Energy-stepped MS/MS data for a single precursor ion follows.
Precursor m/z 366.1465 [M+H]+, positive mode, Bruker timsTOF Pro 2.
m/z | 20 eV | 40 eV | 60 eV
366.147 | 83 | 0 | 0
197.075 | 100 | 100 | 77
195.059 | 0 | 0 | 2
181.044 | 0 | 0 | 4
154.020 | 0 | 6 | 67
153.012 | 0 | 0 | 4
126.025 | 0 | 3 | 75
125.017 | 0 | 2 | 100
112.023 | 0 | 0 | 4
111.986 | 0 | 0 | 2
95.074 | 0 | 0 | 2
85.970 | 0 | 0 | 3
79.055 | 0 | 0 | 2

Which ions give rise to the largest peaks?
125.017 C5H5N2S+
Formula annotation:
C15H22F3N3O2S
Assigned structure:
Cc1nc(CC(C)C)c(NC(=O)N2CCOC(C(F)(F)F)C2C)s1
